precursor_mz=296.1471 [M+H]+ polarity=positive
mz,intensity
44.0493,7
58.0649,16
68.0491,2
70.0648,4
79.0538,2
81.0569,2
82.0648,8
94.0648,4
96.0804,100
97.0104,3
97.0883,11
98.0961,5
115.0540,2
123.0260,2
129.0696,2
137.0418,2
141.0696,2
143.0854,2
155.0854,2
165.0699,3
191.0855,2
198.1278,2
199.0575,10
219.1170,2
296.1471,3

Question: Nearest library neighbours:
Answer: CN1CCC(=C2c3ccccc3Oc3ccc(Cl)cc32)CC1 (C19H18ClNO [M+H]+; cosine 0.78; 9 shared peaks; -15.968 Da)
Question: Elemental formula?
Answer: C19H21NS
Question: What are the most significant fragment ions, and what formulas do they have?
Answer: 97.0883 C6H11N+; 96.0804 C6H10N+; 58.0649 C3H8N+
Question: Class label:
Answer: Cycloheptathiophenes
Question: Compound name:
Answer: Pizotifen
Question: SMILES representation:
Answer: CN1CCC(=C2c3ccccc3CCc3sccc32)CC1
Question: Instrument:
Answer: Orbitrap ID-X
Question: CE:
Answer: NCE 45
